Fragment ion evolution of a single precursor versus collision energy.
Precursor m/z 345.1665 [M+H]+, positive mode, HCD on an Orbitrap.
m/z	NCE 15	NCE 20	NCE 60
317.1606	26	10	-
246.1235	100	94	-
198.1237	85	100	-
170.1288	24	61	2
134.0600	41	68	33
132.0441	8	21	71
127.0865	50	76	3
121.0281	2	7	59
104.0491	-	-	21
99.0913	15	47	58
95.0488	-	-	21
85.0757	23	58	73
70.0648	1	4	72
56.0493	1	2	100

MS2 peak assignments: 198.1237 C9H16N3O2+; 170.1288 C8H16N3O+; 127.0865 C6H11N2O+; 99.0913 C5H11N2+; 95.0488 C6H7O+; 85.0757 C4H9N2+; 70.0648 C4H8N+; 56.0493 C3H6N+. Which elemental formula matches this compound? C16H20N6O3. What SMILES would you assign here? CCNC(=O)N1CCN(C(=O)Cn2nnc3ccccc3c2=O)CC1.
